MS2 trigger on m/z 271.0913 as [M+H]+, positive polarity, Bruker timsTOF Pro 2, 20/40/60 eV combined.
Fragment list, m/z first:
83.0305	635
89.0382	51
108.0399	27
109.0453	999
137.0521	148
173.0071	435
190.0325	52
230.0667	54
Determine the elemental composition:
C12H15FN2O2S
Inferred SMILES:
CCC(CC#N)NS(=O)(=O)c1c(C)cccc1F
